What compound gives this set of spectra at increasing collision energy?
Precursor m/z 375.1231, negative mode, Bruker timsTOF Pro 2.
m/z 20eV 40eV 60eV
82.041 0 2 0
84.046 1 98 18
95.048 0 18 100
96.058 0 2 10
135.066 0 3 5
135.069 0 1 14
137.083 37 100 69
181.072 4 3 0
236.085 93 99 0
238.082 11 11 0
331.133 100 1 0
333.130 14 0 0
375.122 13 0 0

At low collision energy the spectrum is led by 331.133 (C17H20ClN4O-); at high energy, 95.048 (C6H7O-) takes over.
Anyone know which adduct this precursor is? [M-H]-. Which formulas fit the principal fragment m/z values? 331.133 C17H20ClN4O-; 236.085 C13H15ClNO-; 137.083 C6H9N4-; 95.048 C6H7O-; 84.046 C4H6NO-. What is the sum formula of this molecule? C18H21ClN4O3. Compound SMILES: C(C)(CC(=O)N1Cc2nnc(C)n2CC1C(=O)O)Cc1ccc(Cl)cc1.
